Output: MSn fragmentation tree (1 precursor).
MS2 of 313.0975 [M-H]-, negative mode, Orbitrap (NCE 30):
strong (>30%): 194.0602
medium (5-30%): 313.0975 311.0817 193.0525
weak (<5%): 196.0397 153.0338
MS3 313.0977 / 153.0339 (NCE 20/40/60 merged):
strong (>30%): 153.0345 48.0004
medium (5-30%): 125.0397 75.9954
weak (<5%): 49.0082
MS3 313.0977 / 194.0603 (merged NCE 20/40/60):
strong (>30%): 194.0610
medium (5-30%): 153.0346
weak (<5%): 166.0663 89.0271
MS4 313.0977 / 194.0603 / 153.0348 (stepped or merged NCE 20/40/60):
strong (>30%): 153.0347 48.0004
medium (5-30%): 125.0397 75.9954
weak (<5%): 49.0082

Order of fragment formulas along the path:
C20H13N2O2-, minus C7H5NO gives C13H8NO-, minus C2H3N gives C11H5O-
1. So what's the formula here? C20H14N2O2
2. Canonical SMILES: O=C(Nc1ccccc1)c1ccc2noc(-c3ccccc3)c2c1
